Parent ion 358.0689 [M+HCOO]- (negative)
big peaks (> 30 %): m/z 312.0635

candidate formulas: C10H14F3N3O3S (-0.3 ppm), C18H10F3NO (-2.4 ppm), C13H16NO6P (-2.6 ppm), C10H12ClF4N5 (-3.3 ppm), C7H15F4N3O4S (-4.0 ppm); 28 CHNOPSFCl formulas within 5 ppm
formula: C10H14F3N3O3S
fragments: 312.0635 C10H13F3N3O3S-
rdbe: 4
groups: sulfonamide; pyrazole; trifluoromethyl
smiles: O=S(=O)(NCC(F)(F)F)c1cnn(C2CCOCC2)c1
instrument: Orbitrap ID-X
collision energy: NCE 15%
